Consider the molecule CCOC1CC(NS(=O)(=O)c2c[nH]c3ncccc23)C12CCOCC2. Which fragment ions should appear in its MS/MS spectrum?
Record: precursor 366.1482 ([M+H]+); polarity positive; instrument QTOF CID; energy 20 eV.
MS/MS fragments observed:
strong (>30%): 123.081 [C8H11O+] 140.108 [C8H14NO+] 181.007 [C7H5N2O2S+] 186.150 [C10H20NO2+] 366.148 [C17H24N3O4S+]
medium (5-30%): 79.054 [C6H7+] 93.070 [C7H9+] 95.086 [C7H11+] 119.061 [C7H7N2+] 169.122 [C10H17O2+] 183.005 320.106 [C15H18N3O3S+]
